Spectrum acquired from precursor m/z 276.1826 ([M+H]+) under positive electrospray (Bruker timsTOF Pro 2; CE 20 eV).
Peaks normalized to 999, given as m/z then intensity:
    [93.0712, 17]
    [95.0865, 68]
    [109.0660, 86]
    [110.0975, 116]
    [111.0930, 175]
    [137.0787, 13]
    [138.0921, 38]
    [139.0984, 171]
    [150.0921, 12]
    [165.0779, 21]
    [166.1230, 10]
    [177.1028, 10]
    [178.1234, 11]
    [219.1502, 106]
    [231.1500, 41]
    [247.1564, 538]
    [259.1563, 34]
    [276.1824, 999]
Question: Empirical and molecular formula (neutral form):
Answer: C14H21N5O
Question: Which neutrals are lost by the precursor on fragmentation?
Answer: H3N (ammonia) to 259.1563
Question: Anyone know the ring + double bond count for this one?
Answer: 7
Question: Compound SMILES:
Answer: O=C(C1NCC12CCCC2)N1CCCn2nncc2C1
Question: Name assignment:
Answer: 1-{4H,5H,6H,7H,8H-[1,2,3]triazolo[1,5-a][1,4]diazepine-5-carbonyl}-2-azaspiro[3.4]octane
